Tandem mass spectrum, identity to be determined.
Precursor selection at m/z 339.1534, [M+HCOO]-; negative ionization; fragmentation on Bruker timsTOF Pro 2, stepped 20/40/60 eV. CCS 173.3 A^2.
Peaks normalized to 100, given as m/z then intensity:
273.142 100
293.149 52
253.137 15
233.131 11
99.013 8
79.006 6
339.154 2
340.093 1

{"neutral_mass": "294.1555", "neutral_losses": "CH2O2 (formic acid from the adduct) to 293.149", "formula": "C13H21F3N2O2", "smiles": "O=C(CCC(F)(F)F)NC1CCCC1N1CCC(O)C1"}
